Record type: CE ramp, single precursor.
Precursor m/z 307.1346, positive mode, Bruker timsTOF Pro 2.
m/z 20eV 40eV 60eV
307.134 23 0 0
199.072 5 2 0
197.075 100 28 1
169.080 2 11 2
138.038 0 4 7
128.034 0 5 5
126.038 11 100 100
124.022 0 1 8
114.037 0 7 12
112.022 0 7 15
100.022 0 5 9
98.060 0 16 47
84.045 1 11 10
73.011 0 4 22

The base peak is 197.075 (C9H13N2OS+) when the collision energy is low and 126.038 (C6H8NS+) when it is high.
Adduct: [M+H]+
Fragments: 197.075 C9H13N2OS+, 169.080 C8H13N2S+, 126.038 C6H8NS+, 114.037 C5H8NS+, 112.022 C5H6NS+, 98.060 C5H8NO+, 84.045 C4H6NO+
Formula: C13H18N6OS
Smiles: c1(C)csc(C2CN(Cc3nnnn3C3CC3)CCO2)n1
